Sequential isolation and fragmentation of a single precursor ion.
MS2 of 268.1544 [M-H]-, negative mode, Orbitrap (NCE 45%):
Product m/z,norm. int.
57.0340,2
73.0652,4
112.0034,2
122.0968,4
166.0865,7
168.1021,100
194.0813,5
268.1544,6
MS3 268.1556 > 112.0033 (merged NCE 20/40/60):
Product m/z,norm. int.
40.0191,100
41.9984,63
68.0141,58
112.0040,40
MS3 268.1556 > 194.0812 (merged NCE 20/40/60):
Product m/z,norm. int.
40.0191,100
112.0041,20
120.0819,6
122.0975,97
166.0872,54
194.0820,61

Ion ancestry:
C14H22NO4- -(C10H20O)-> C4H2NO3-
C14H22NO4- -(C4H10O)-> C10H12NO3-
{"formula": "C14H23NO4", "smiles": "CC(C)(C)OC(=O)N1C(C(=O)O)CC2CCCCC21"}
